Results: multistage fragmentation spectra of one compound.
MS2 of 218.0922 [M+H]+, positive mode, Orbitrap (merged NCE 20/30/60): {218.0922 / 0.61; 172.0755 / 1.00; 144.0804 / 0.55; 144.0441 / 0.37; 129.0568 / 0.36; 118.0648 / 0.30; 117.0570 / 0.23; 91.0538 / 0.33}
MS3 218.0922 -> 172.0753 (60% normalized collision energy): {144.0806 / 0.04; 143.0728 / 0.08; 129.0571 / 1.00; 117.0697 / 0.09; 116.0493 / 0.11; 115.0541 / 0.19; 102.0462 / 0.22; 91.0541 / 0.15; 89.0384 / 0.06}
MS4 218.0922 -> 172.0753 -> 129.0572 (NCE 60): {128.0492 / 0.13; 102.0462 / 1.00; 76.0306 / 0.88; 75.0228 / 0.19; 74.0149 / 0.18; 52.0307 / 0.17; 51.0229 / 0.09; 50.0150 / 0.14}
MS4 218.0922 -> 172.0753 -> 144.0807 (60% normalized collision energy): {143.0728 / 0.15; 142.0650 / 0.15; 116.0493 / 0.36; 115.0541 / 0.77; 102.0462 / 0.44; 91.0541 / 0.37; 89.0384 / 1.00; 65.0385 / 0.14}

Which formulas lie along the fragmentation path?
C11H12N3O2+ -(H2N2O)-> C11H10NO+ -(C2H3O)-> C9H7N+
C11H12N3O2+ -(H2N2O)-> C11H10NO+ -(CO)-> C10H10N+
FORMULA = C11H11N3O2
SMILES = CCc1ccc(-n2cc(C(=O)O)nn2)cc1
